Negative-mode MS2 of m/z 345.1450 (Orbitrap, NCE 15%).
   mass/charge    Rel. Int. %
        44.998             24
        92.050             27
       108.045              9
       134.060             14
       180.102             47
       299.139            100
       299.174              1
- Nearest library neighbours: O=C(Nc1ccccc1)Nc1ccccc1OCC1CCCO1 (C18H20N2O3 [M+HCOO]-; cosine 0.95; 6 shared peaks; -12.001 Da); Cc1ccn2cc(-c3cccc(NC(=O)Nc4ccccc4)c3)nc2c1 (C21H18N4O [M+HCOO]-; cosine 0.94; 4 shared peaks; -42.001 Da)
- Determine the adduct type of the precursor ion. [M+HCOO]-
- Determine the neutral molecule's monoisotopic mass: 300.1474
- Formulas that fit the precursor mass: C15H22F2N2S (-1.3 ppm), C17H20N2O3 (-2.0 ppm), C8H22FN6O3P (-2.4 ppm), C10H20N8OS (-4.3 ppm); 15 CHNOPSFCl formulas within 5 ppm
- Best-fit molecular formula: C17H20N2O3
- Precursor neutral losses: CH2O2 (formic acid from the adduct) to 299.139
- double_bond_equivalents: 9
- Candidate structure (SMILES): c1(OCCOCC)ccccc1NC(=O)Nc1ccccc1
